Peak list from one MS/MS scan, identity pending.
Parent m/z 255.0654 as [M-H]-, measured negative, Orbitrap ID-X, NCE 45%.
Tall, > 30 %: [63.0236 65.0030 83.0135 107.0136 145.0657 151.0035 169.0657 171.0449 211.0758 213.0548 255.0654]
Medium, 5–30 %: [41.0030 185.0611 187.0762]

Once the [M-H]- adduct is accounted for, M = 255.0654 + 1.0073 = 256.0727 Da.
Candidates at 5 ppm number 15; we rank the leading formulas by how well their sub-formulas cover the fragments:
C15H12O4 -3.4 ppm, 100%
C10H13ClN4O2 -0.1 ppm, 87%
C6H14FN4O4P -3.9 ppm, 87%
C9H13N4O3P +0.6 ppm, 84%
The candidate C15H12O4 wins on explained fragment intensity; error -3.4 ppm, RDBE 10.
Which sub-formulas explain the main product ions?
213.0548 C13H9O3-, loss of C2H2O
211.0758 C14H11O2-, loss of CO2
187.0762 C12H11O2-, loss of C3O2
185.0611 C12H9O2-, loss of C3H2O2
169.0657 C12H9O-, loss of C3H2O3
151.0035 C7H3O4-, loss of C8H8
107.0136 C6H3O2-, loss of C9H8O2
63.0236 C5H3-, loss of C10H8O4
41.0030 C2HO-, loss of C13H10O3
Which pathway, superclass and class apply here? Shikimates and Phenylpropanoids / Flavonoids / Flavanones
Structure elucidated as O=C1CC(c2ccccc2)Oc2cc(O)cc(O)c21; its formula is C15H12O4.
